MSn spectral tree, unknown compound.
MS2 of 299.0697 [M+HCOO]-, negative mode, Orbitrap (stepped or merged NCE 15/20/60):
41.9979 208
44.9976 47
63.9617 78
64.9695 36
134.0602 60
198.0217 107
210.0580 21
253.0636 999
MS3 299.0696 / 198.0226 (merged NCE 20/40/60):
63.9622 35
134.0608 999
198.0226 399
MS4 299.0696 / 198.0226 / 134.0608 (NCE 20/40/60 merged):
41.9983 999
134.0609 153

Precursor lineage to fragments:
C12H15N2O5S-, minus C4H7NO2 gives C8H8NO3S-, minus O2S gives C8H8NO-
- Based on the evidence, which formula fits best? C11H14N2O3S
- Output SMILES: Cc1ccc(S(=O)(=O)NC2CC2)cc1C(N)=O
